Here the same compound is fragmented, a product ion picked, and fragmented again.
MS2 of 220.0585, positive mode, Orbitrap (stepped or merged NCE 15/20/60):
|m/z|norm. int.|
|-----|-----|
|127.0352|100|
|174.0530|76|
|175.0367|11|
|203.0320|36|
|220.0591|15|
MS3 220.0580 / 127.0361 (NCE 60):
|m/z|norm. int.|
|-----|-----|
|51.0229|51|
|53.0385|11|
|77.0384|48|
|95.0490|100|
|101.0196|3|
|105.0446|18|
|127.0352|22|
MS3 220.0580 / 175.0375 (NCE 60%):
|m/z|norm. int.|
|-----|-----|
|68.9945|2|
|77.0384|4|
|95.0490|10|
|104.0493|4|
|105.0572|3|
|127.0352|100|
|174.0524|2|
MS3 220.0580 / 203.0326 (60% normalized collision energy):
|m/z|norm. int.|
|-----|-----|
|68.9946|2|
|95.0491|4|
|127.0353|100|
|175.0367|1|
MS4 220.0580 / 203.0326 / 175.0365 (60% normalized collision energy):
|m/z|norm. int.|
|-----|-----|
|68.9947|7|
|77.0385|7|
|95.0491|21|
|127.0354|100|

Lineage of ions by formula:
C9H9F3NO2+, minus CH3NO gives C8H6F3O+
C9H9F3NO2+, minus H3N gives C9H6F3O2+, minus CO gives C8H6F3O+
1. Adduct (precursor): [M+H]+
2. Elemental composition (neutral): C9H8F3NO2
3. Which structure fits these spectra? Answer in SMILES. NC(C(=O)O)c1ccc(C(F)(F)F)cc1
